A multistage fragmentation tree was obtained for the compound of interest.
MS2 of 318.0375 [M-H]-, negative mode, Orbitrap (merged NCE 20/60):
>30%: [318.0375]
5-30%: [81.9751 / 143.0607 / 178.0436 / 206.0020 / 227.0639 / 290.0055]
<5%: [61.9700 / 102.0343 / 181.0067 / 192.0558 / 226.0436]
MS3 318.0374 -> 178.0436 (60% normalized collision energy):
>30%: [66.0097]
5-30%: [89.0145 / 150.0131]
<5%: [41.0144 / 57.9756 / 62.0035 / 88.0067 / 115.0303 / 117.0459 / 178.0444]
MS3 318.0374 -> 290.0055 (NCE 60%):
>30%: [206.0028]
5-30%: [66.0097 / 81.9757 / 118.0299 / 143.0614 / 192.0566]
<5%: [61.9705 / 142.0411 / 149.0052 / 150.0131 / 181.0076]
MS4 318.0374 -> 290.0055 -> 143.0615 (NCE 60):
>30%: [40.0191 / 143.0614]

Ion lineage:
C14H12N3O2S2- -(C6H4O2S)-> C8H8N3S-
C14H12N3O2S2- -(C2H4)-> C12H8N3O2S2-
Q: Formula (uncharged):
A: C14H13N3O2S2
Q: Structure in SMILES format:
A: O=S1(=O)N=C(Nc2nc3c(s2)CCCC3)c2ccccc21
